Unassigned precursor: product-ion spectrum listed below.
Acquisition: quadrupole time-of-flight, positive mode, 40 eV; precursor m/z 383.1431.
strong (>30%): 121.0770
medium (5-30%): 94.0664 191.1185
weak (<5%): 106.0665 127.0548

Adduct [M+H]+ -> M = 383.1431 - 1.0073 = 382.1358 Da
126 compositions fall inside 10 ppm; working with C21H22N2O3S (+1.9 ppm; RDBE 12).
Formulas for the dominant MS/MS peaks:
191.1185 C11H15N2O+, loss of C10H8O2S
121.0770 C7H9N2+, loss of C14H14O3S
Compound: c1cc2ccccc2cc1S(=O)(=O)Nc1cccc(NC(=O)CCC)c1C; Formula: C21H22N2O3S
